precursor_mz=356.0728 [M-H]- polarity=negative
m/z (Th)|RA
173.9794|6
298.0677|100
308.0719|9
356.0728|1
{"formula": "C14H16FN3O5S", "fragments": "298.0677 C12H13FN3O3S-", "groups": "carboxylic acid; sulfonamide; benzene ring; pyrazole; aryl fluoride", "smiles": "CCN(c1cnn(C)c1)S(=O)(=O)c1ccc(OCC(=O)O)c(F)c1", "instrument": "Bruker timsTOF Pro 2", "collision_energy": "20 eV", "ccs": "170.5"}
